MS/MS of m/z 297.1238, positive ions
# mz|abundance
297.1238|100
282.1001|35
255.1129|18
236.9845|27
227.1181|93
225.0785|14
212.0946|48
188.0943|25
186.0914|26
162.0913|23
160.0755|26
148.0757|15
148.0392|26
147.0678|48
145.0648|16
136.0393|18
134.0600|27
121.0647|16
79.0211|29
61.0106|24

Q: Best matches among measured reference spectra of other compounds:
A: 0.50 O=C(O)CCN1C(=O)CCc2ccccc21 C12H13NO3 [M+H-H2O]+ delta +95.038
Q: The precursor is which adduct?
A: [M+H]+
Q: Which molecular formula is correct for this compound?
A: C17H16N2O3
Q: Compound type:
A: Azoles / Pyrazoles
Q: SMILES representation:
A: COc1ccc(-c2c(-c3ccc(O)cc3O)n[nH]c2C)cc1
Q: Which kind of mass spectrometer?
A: Orbitrap ID-X
Q: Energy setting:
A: 45% (normalized)
